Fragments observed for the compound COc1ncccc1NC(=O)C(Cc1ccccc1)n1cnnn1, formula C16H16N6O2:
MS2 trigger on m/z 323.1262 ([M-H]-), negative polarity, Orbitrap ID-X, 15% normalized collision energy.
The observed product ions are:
> 30 %	69.020 [CHN4-]
5–30 %	253.097 [C15H13N2O2-] / 323.125 [C16H15N6O2-] / 295.119
≤ 5 %	204.064 / 41.014
